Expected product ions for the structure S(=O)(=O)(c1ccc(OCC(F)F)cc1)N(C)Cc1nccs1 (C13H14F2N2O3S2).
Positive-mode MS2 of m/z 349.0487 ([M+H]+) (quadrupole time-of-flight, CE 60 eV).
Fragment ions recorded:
83.0303 165 C2H5F2O+
86.0074 30
92.0268 131
98.0069 999
109.0290 39
109.0459 122
111.0250 129
157.0472 41
173.0418 23
Ion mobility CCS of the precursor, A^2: 178.1
